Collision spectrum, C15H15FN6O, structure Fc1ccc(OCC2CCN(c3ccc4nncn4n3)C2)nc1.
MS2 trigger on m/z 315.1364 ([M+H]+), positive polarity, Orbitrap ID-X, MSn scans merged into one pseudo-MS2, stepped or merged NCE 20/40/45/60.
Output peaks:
30-100%: 148.0617 [C6H6N5+] 202.1087 [C10H12N5+] 315.1363 [C15H16FN6O+]
5-30%: 66.0337 [C4H4N+] 82.0650 [C5H8N+] 121.0507 [C5H5N4+] 174.0775 [C8H8N5+]
0-5%: 55.0542 [C4H7+]
